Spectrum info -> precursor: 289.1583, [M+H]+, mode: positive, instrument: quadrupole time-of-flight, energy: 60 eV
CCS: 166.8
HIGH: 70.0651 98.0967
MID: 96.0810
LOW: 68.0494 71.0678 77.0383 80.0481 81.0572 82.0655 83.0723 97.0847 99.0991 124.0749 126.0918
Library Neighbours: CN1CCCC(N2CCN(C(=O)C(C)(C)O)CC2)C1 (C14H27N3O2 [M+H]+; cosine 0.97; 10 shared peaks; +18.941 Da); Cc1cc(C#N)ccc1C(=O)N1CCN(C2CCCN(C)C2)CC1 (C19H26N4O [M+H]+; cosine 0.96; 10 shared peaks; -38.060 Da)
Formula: C13H24N2O3S
Precursor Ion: C13H25N2O3S+
Smiles: CN1CCCC(C(=O)N2CCS(=O)(=O)C(C)(C)C2)C1
